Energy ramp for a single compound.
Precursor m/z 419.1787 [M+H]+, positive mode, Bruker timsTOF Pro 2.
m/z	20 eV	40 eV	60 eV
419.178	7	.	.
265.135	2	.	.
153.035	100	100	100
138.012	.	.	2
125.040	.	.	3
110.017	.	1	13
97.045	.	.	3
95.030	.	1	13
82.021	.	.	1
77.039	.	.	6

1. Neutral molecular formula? C22H24F2N2O4
2. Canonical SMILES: COc1ccc(C(=O)N2CC(C)N(C(=O)c3ccc(OC)cc3F)C(C)C2)c(F)c1
